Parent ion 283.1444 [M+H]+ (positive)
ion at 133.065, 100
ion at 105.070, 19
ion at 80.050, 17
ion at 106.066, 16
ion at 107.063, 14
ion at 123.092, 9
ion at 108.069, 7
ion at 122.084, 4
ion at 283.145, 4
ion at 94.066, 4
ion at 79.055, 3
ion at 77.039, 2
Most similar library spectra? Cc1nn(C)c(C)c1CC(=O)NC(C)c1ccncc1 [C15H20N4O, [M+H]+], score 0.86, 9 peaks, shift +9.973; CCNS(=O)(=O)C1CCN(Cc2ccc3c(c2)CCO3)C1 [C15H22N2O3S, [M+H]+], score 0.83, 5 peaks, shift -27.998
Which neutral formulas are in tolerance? C9H20ClFN6O (0.0 ppm), C17H18N2O2 (+1.0 ppm), C16H23ClO2 (-5.4 ppm); 24 CHNOPSFCl formulas within 10 ppm
Formula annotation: C17H18N2O2
Q: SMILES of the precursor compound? CC(NC(=O)C1CCc2cccc(O)c21)c1ccncc1
Record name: 7-hydroxy-N-[(1R)-1-(pyridin-4-yl)ethyl]-2,3-dihydro-1H-indene-1-carboxamide
Instrument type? Bruker timsTOF Pro 2
Which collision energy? 40 eV
Collision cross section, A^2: 168.4
